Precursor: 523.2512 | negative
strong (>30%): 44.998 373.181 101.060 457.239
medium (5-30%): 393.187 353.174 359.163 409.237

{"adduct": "[M+HCOO]-", "candidate_formulas": "C27H36F2O5 (-0.2 ppm), C20H42ClF2N2O4P (-1.8 ppm), C20H33F3N6O4 (+3.1 ppm); 86 CHNOPSFCl formulas within 5 ppm", "formula": "C27H36F2O5", "precursor_ion": "C28H37F2O7-", "class": "Steroids and steroid derivatives / Pregnane steroids", "smiles": "CCCCC(=O)OCC(=O)C1C(C)CC2C3CC(F)C4=CC(=O)C=CC4(C)C3(F)C(O)CC21C", "name": "diflucortolone valerate", "instrument": "Orbitrap ID-X", "collision_energy": "NCE 30%"}
